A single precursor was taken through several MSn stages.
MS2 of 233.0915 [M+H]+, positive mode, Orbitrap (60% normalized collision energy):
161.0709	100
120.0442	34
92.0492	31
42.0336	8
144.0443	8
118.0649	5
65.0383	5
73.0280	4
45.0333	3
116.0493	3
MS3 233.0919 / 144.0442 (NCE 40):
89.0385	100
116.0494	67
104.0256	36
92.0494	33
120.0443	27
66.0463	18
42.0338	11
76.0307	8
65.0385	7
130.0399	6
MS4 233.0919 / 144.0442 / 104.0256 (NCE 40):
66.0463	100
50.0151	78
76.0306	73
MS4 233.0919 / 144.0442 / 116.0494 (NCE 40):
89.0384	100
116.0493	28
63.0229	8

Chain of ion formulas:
C12H13N2O3+, minus C3H7NO2 gives C9H6NO+, minus C2H2N gives C7H4O+
C12H13N2O3+, minus C3H7NO2 gives C9H6NO+, minus CO gives C8H6N+
1. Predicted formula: C12H12N2O3
2. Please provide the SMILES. O=c1c2ccccc2nc(C)n1CCC(=O)O
3. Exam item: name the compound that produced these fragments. 3-(2-METHYL-4-OXO-4H-QUINAZOLIN-3-YL)-PROPIONIC ACID
